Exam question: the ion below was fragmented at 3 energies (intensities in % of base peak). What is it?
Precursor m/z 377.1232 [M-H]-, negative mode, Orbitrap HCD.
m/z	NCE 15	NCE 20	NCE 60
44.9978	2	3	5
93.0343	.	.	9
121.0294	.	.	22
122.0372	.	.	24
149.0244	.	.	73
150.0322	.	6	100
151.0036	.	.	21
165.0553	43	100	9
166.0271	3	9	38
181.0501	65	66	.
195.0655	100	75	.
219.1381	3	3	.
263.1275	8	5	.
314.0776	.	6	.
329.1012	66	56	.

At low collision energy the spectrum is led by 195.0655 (C10H11O4-); at high energy, 150.0322 (C8H6O3-) takes over.
FORMULA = C19H22O8
SMILES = COC(=O)c1ccc(OC(CO)C(O)c2ccc(O)c(OC)c2)c(OC)c1
